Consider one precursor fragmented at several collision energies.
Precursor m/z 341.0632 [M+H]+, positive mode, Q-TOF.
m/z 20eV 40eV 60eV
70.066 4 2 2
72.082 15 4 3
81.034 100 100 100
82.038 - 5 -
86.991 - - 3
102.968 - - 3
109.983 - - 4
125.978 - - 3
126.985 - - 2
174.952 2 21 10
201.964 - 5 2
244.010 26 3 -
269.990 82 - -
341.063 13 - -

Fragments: 269.990 C10H8NO4S2+; 244.010 C9H10NO3S2+; 174.952 C5H3O3S2+; 81.034 C5H5O+; 72.082 C4H10N+
Formula: C14H16N2O4S2
Smiles: O=C(NCc1ccoc1)c1sccc1S(=O)(=O)N1CCCC1
